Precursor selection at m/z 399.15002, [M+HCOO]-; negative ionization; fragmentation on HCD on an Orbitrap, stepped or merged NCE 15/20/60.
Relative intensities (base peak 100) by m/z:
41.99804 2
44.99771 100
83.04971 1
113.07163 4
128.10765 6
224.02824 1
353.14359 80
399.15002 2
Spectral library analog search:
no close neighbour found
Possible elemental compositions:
C19H22N4OS (+1.1 ppm), C18H24ClFN2O2 (+2.2 ppm), C17H24FN2O3P (+2.7 ppm), C24H19FN2 (-4.0 ppm); 32 CHNOPSFCl formulas within 5 ppm
Proposed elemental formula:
C18H24ClFN2O2
Q: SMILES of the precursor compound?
CN(CC1(O)CCCC1)C(=O)NC1CC(c2ccc(F)c(Cl)c2)C1
Chemical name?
3-[3-(3-chloro-4-fluorophenyl)cyclobutyl]-1-[(1-hydroxycyclopentyl)methyl]-1-methylurea
